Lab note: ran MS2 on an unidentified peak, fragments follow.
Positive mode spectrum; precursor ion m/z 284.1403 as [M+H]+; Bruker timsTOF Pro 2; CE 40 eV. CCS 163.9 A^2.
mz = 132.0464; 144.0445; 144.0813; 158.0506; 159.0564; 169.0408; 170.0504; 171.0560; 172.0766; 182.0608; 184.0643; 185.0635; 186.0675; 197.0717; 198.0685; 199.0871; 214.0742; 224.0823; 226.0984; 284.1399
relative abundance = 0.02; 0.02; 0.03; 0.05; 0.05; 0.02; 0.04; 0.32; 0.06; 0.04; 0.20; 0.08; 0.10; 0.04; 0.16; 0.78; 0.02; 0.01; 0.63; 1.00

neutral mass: 283.1321
precursor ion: C16H18N3O2+
fragments: 226.0984 C13H12N3O+, 198.0685 C11H8N3O+, 197.0717 C12H9N2O+, 186.0675 C10H8N3O+, 171.0560 C10H7N2O+
neutral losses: C4H9NO (morpholine) to 197.0717
formula: C16H17N3O2
rdbe: 10
groups: aniline nitrogen; benzene ring; morpholine; furan; pyrimidine
smiles: CC1CN(c2ncnc3c2oc2ccccc23)CC(C)O1
